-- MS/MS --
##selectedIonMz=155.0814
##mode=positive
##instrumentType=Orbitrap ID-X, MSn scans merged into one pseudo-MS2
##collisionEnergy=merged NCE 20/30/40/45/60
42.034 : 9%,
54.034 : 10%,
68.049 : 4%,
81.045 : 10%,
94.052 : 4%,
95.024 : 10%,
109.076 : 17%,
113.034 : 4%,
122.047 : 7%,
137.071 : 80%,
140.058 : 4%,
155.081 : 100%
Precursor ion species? [M+H]+
Mass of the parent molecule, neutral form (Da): 154.0742
Formula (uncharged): C7H10N2O2
What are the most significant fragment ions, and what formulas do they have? 140.058 C6H8N2O2+, 137.071 C7H9N2O+, 122.047 C6H6N2O+, 113.034 C4H5N2O2+, 109.076 C6H9N2+, 95.024 C4H3N2O+, 94.052 C5H6N2+, 81.045 C4H5N2+
Which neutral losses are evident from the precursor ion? CH3 (a methyl radical) to 140.058, H2O (water) to 137.071, CH2O2 (formic acid (or H2O + CO)) to 109.076
Canonical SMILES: CCc1cc(C(=O)O)nn1C
